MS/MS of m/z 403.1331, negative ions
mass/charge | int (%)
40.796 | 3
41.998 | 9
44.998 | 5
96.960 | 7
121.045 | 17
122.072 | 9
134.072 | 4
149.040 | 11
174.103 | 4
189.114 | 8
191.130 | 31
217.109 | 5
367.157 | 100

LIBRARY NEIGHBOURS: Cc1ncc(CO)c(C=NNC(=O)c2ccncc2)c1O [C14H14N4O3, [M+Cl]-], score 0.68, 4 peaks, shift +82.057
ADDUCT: [M+Cl]-
CANDIDATE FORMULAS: C23H28S2 (+1.2 ppm), C12H25FN6O4S (-1.4 ppm), C20H21FN4O2 (-3.1 ppm), C14H26ClF5N2O (-4.6 ppm), C17H30F2O2S2 (-5.0 ppm); 36 CHNOPSFCl formulas within 5 ppm
FORMULA: C20H21FN4O2
FRAGMENTS: 367.157 C20H20FN4O2-, 217.109 C11H13N4O-, 191.130 C10H15N4-, 189.114 C10H13N4-, 174.103 C10H12N3-, 122.072 C6H8N3-, 121.045 C8H6F-, 41.998 CNO-
RDBE: 12
SMILES: Cc1c(C(=O)N2CCCC(c3n[nH]c(C4CC4)n3)C2)oc2ccc(F)cc12
INSTRUMENT: Orbitrap ID-X
COLLISION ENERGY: merged NCE 15/20/60
